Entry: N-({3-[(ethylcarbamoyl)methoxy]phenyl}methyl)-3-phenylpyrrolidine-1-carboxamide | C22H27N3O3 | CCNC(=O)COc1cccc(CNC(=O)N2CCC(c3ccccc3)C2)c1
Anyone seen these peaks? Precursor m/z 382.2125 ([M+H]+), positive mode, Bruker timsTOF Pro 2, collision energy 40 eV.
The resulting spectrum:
{"peaks": [[77.038, 3], [91.054, 21], [93.070, 7], [105.034, 7], [107.049, 7], [116.062, 2], [121.065, 27], [129.071, 5], [131.086, 100], [146.097, 9], [148.113, 57], [174.092, 12], [192.102, 4]]}
Ion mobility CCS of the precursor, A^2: 189.2
